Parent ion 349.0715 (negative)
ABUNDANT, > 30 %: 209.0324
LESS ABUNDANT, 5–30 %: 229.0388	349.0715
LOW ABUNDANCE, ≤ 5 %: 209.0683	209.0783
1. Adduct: [M-H]-
2. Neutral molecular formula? C16H10F4N4O
3. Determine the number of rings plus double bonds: 12
4. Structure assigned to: 1-(2-fluorophenyl)-N-(pyridin-4-yl)-5-(trifluoromethyl)-1H-pyrazole-4-carboxamide
5. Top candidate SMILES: O=C(Nc1ccncc1)c1cnn(-c2ccccc2F)c1C(F)(F)F
6. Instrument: Orbitrap ID-X
7. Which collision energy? NCE 20%
